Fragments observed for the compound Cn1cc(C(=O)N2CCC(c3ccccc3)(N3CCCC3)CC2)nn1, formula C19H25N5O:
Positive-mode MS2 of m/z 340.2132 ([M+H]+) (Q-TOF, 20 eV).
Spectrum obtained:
≤ 5 %: 84.045 [C4H6NO+]; 84.081 [C5H10N+]; 340.214 [C19H26N5O+]
5–30 %: 110.036 [C4H4N3O+]; 127.062 [C4H7N4O+]; 158.097 [C11H12N+]
> 30 %: 72.082 [C4H10N+]; 139.062 [C5H7N4O+]; 143.086 [C11H11+]; 269.140 [C15H17N4O+]
CCS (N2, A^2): 177.0
